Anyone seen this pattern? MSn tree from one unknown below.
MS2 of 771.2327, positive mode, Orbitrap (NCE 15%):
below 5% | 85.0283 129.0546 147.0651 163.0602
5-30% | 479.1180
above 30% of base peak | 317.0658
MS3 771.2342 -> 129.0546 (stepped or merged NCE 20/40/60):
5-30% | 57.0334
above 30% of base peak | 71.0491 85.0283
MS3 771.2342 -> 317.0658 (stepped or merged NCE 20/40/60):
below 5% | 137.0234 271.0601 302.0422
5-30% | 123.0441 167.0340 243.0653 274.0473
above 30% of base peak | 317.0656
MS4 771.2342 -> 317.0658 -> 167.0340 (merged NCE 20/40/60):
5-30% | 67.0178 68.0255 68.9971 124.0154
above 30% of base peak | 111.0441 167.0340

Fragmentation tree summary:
C34H43O20+ -(C28H34O17)-> C6H9O3+
C34H43O20+ -(C18H30O13)-> C16H13O7+ -(C8H6O3)-> C8H7O4+
1. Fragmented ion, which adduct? [M+H]+
2. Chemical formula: C34H42O20
3. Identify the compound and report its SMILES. COc1cc(O)c2c(=O)c(OC3OC(COC4OC(C)C(O)C(OC5OC(C)C(O)C(O)C5O)C4O)C(O)C(O)C3O)c(-c3ccc(O)c(O)c3)oc2c1
4. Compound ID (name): Xanthorhamnin
